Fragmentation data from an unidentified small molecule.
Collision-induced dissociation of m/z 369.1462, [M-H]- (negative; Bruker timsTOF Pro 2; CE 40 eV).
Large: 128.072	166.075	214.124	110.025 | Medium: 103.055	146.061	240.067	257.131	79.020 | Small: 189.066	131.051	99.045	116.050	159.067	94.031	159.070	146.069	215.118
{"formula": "C20H22N2O5", "groups": "carboxylic acid, amide, benzene ring, piperidine, furan", "name": "1-{2-[(furan-2-yl)formamido]-3-phenylpropanoyl}piperidine-3-carboxylic acid", "smiles": "O=C(C(Cc1ccccc1)NC(=O)c1ccco1)N1CCCC(C(=O)O)C1"}
